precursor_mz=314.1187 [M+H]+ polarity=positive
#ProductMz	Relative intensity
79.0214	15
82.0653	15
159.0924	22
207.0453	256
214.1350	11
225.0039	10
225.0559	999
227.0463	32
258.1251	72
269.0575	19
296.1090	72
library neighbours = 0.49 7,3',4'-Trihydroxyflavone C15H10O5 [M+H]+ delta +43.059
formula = C21H15NO2
smiles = Cc1cccc(NC(=O)c2cccc3c2C(=O)c2ccccc2-3)c1
instrument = Orbitrap ID-X
collision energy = NCE 30
